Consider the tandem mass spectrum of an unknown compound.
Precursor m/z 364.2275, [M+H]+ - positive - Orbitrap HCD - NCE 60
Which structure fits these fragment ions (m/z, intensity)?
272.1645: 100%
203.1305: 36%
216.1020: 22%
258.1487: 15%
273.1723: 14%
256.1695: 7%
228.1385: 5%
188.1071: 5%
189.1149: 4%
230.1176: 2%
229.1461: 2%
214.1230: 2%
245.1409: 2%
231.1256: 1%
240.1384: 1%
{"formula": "C24H29NO2", "smiles": "CC1(C)CC(=O)C2=C(C1)NC1=C(C(=O)CC(C)(C)C1)C2Cc1ccccc1"}
